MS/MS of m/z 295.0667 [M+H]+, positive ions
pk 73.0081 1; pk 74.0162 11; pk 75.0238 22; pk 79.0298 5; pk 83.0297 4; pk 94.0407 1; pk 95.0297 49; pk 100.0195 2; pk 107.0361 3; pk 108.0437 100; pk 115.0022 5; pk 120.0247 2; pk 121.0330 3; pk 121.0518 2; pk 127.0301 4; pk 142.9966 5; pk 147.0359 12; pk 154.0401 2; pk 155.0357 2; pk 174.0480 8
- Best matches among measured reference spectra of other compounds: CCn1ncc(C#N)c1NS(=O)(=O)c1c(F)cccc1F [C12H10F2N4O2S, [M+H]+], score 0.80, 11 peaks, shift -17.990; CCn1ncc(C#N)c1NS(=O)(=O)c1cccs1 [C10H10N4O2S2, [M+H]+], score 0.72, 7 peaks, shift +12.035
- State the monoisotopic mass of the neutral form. 294.0587
- What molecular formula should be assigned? C12H11FN4O2S
- Top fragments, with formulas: 142.9966 C6H4FOS+; 115.0022 C5H4FS+; 95.0297 C6H4F+
- SMILES: CCn1ncc(C#N)c1NS(=O)(=O)c1ccccc1F
- Annotated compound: N-(4-cyano-1-ethyl-1H-pyrazol-5-yl)-2-fluorobenzene-1-sulfonamide
- Instrument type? Bruker timsTOF Pro 2
- CE: 60 eV
- Collision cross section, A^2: 160.3
